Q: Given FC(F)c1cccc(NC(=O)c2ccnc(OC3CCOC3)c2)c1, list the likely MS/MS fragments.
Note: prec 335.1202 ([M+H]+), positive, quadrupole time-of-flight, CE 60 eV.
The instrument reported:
<mz>94.030 95.036 122.024 125.040 133.045 142.047 148.056 150.036 152.050 160.056 162.072 169.077 170.063 172.057 179.061 190.067 197.072 199.068 200.051 216.048</mz>
<i>23 33 25 21 16 15 14 17 20 79 19 24 15 26 24 16 16 16 19 100</i>
<annotation>"" "C5H5NO+" "" "" "" "C7H6F2N+" "" "" "C8H7FNO+" "" "" "" "" "C8H8F2NO+" "C12H7N2+" "" "" "" "" ""</annotation>
